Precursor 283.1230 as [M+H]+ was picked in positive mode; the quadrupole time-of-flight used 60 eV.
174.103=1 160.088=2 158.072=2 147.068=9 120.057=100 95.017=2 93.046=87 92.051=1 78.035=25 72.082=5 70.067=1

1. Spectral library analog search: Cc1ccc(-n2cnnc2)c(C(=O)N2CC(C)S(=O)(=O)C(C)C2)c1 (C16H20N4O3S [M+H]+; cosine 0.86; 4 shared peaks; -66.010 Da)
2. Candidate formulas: C12H18N4O2S (+2.4 ppm), C8H18N4O7 (-6.5 ppm), C14H19ClN2O2 (+7.9 ppm); 25 CHNOPSFCl formulas within 10 ppm
3. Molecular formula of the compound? C12H18N4O2S
4. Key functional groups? sulfonamide, pyridine
5. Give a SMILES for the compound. CCS(=O)(=O)NC(c1nnc2ccccn12)C(C)C
